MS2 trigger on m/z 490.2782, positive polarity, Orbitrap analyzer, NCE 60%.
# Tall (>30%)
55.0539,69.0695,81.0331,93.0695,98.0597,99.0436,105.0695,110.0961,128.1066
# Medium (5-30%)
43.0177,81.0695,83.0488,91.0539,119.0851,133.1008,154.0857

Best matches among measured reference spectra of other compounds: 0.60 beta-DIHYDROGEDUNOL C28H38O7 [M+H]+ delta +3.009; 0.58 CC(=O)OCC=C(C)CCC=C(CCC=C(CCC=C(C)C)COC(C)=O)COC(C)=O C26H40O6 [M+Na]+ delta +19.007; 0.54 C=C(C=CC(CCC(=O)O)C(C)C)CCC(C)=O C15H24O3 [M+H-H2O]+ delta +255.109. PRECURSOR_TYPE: [M+H-H2O]+. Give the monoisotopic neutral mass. 507.2832. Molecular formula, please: C27H41NO8. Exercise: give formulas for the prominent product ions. 110.0961 C7H12N+, 98.0597 C5H8NO+, 81.0331 C5H5O+. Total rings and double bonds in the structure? 8. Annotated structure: CC(=O)OC(C)C=CC(=O)NC1CC(C)C(CC=C(C)C=CC2OC(C)(O)CC3(CO3)C2O)OC1C.
